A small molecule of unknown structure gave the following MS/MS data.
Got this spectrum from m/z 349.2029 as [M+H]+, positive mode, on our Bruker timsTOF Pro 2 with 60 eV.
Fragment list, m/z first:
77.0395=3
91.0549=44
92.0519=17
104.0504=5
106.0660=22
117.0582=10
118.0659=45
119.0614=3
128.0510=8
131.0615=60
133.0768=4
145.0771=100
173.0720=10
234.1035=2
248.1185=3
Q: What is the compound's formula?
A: C21H24N4O
Q: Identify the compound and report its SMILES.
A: c1cccc2c1nc(C)n2CC(=O)Nc1ccccc1CN1CCCC1
Q: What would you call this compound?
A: 2-(2-methyl-1H-1,3-benzodiazol-1-yl)-N-{2-[(pyrrolidin-1-yl)methyl]phenyl}acetamide
